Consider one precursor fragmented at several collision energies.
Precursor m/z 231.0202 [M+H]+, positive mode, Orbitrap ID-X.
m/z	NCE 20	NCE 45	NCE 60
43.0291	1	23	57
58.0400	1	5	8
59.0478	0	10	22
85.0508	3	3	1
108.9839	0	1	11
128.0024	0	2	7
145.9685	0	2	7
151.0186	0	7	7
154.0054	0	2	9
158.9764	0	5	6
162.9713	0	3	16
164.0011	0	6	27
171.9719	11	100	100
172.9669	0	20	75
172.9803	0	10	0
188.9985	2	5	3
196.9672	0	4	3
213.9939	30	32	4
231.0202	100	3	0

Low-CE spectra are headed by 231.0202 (C8H9Cl2N4+); high-CE spectra are headed by 171.9719 (C7H4Cl2N+).
1. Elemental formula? C8H8Cl2N4
2. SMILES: NC(N)=NN=Cc1cccc(Cl)c1Cl
